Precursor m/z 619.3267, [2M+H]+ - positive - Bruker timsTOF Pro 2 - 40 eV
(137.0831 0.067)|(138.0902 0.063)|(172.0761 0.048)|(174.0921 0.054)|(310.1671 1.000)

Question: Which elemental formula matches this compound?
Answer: C17H19N5O
Question: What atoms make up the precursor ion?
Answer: C34H39N10O2+
Question: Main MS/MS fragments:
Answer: 310.1671 C17H20N5O+; 174.0921 C11H12NO+; 137.0831 C6H9N4+
Question: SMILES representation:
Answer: n1nc(C)n2c1CN(Cc1coc(-c3ccc(C)cc3)n1)CC2
